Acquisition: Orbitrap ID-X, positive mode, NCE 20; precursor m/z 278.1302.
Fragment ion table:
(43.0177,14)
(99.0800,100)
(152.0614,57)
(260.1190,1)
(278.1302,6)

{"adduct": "[M+H]+", "formula": "C14H16FN3O2", "smiles": "CC1CC(C)C(C(=O)Nc2n[nH]c3cc(F)ccc23)O1"}
